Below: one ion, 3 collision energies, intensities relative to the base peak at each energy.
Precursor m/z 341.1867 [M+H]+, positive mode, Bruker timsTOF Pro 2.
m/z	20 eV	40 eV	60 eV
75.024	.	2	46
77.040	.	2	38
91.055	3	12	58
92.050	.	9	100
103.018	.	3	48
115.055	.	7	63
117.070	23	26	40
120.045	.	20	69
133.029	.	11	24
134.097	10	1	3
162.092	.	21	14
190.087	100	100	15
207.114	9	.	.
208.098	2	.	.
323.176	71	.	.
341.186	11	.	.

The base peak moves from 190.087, C11H12NO2+, at the lowest energy to 92.050, C6H6N+, at the highest.
{"formula": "C20H24N2O3", "smiles": "CCCNC(=O)c1cccc(C(=O)NCC(O)Cc2ccccc2)c1"}
